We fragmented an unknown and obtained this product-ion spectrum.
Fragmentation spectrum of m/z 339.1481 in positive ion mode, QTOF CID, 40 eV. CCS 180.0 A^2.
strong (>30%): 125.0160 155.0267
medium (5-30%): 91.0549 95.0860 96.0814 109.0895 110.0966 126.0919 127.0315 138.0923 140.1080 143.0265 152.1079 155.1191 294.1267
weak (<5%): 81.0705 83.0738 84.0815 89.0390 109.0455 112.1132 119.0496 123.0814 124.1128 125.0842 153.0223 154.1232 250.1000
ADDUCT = [M+H]+
NEUTRAL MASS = 338.1397
PRECURSOR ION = C17H24ClN2O3+
FRAGMENTS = 294.1267 C16H21ClNO2+, 155.0267 C8H8ClO+, 125.0160 C7H6Cl+
NEUTRAL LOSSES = CH3NO (formamide (or NH3 + CO)) to 294.1267
DIAGNOSTIC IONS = 125.0160 = chlorobenzyl
FORMULA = C17H23ClN2O3
RDBE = 7
GROUPS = amide, benzene ring, piperidine, aryl chloride
NAME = 3-{1-[2-(3-chloro-2-methylphenoxy)acetyl]piperidin-3-yl}propanamide
SMILES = Cc1c(Cl)cccc1OCC(=O)N1CCCC(CCC(N)=O)C1
